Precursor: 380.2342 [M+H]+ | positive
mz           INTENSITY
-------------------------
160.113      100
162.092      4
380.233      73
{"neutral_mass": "379.2260", "candidate_formulas": "C23H29N3O2 (+2.5 ppm), C12H29N9O5 (-5.9 ppm), C13H33N9S2 (-8.2 ppm), C17H34ClN3O4 (+8.3 ppm), C21H28F3N3 (+8.9 ppm); 35 CHNOPSFCl formulas within 10 ppm", "formula": "C23H29N3O2", "precursor_ion": "C23H30N3O2+", "smiles": "CCNC(=O)c1ccc(CNC(=O)CCN2c3ccccc3CCC2C)cc1", "name": "N-ethyl-4-{[3-(2-methyl-1,2,3,4-tetrahydroquinolin-1-yl)propanamido]methyl}benzamide", "instrument": "Bruker timsTOF Pro 2", "collision_energy": "20 eV", "ccs": "193.7"}
